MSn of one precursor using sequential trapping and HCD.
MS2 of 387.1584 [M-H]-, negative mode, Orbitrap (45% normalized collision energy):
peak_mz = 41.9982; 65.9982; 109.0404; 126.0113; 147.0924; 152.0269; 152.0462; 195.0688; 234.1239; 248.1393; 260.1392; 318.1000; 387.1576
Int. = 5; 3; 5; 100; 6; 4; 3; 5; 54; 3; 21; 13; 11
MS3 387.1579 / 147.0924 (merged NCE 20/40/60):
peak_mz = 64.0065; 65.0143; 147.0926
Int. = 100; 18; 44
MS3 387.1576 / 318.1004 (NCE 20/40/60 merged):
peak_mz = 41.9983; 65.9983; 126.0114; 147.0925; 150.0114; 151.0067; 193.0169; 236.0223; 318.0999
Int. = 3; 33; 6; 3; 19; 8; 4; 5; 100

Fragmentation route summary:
C20H24ClN4O2-, minus C11H13ClN2O2 gives C9H11N2-
C20H24ClN4O2-, minus C4H7N gives C16H17ClN3O2-
Q: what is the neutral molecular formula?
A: C20H25ClN4O2
Q: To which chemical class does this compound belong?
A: Piperazines
Q: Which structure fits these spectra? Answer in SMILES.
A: O=c1[nH]c(N2CCN(c3cccc(Cl)c3)CC2)cc(=O)n1C1CCCCC1
